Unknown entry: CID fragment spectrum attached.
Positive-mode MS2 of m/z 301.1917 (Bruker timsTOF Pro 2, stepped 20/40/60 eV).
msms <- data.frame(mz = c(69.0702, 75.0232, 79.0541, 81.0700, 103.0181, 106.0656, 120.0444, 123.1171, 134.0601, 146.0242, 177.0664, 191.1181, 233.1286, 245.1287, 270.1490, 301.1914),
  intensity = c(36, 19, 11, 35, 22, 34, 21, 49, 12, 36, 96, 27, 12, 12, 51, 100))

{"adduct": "[M+H]+", "formula": "C18H24N2O2", "smiles": "CNC(=O)c1cccc(NC(=O)C2C(C=C(C)C)C2(C)C)c1"}
